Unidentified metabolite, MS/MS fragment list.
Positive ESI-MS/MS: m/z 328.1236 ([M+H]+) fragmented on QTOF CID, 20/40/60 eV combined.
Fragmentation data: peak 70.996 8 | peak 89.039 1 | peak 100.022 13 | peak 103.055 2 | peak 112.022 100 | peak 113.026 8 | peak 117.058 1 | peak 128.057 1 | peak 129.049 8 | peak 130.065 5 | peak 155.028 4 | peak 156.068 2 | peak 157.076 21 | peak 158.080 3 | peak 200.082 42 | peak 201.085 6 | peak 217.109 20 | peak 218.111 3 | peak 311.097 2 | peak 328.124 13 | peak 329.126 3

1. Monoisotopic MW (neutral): 327.1154
2. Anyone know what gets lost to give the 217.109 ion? C5H5NS
3. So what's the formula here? C16H17N5OS
4. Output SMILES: Cc1ncc(CNC(=O)NCc2cccc(-n3cccn3)c2)s1
